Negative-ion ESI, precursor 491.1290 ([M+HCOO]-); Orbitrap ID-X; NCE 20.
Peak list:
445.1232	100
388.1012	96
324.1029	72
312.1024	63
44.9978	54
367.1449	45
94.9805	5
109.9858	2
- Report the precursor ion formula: C23H24FN2O7S-
- Give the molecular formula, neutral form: C22H23FN2O5S
- Calc. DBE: 12
- What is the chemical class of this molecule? Phenylpropanoids and polyketides / 2-arylbenzofuran flavonoids
- Functional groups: amide, alcohol, aniline nitrogen, sulfonamide, benzene ring, furan, aryl fluoride
- Structural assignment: CNC(=O)c1c(-c2ccc(F)cc2)oc2cc(N(CCO)S(C)(=O)=O)c(C3CC3)cc12
- Which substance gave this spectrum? Nesbuvir
